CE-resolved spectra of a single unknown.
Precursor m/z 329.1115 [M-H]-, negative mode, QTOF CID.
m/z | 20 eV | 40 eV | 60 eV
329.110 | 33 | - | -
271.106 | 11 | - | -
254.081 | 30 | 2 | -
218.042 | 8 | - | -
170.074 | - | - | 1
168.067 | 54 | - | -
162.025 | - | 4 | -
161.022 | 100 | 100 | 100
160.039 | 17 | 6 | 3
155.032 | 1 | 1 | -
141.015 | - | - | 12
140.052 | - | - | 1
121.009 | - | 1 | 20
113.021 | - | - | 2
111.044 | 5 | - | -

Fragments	271.106 C13H14F3N2O-; 254.081 C13H11F3NO-; 168.067 C8H10NO3-; 161.022 C7H4F3O-; 141.015 C7H3F2O-; 121.009 C7H2FO-
Formula	C15H17F3N2O3
Smiles	NC(=O)C1CCCC1NC(=O)COc1cccc(C(F)(F)F)c1
Name	2-{2-[3-(trifluoromethyl)phenoxy]acetamido}cyclopentane-1-carboxamide
